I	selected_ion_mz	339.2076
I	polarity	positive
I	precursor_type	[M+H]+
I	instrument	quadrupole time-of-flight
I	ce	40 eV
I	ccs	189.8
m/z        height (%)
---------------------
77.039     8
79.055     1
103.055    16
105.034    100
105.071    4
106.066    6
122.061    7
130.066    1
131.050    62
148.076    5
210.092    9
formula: C21H26N2O2
smiles: CCC(C)(C)NC(=O)CC(NC(=O)c1ccccc1)c1ccccc1
